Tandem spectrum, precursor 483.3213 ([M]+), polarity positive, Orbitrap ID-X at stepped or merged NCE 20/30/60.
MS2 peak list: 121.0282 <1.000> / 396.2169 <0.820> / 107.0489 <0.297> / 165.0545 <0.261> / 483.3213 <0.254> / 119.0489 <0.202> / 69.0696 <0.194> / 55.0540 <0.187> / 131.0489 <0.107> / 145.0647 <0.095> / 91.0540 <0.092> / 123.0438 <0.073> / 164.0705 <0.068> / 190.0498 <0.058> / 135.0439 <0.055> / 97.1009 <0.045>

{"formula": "C29H43N2O4+", "name": "Otilonium", "smiles": "CCCCCCCCOc1ccccc1C(=O)Nc1ccc(C(=O)OCC[N+](C)(CC)CC)cc1"}
